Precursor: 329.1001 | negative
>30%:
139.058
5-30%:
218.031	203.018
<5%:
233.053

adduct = [M-H]-
neutral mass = 330.1072
formula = C14H22N2O3S2
precursor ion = C14H21N2O3S2-
smiles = C1C(C(=O)NC)CCN1S(=O)(=O)c1ccc(C(C)(C)C)s1
instrument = Bruker timsTOF Pro 2
collision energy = 40 eV
ccs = 174.8
